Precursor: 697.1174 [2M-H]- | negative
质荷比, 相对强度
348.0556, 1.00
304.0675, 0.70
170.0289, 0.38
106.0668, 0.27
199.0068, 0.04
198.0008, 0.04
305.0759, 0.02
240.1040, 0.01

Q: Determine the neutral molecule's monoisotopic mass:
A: 349.0620
Q: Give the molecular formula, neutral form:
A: C16H15NO6S
Q: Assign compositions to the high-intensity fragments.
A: 348.0556 C16H14NO6S-, 199.0068 C8H7O4S-, 170.0289 C7H8NO2S-, 106.0668 C7H8N-
Q: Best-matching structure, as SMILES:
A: c1(NS(=O)(=O)c2cc3c(c(C(=O)O)c2)OCCO3)ccc(C)cc1
Q: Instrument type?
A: Bruker timsTOF Pro 2
Q: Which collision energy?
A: 20/40/60 eV combined
Q: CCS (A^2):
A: 241.3
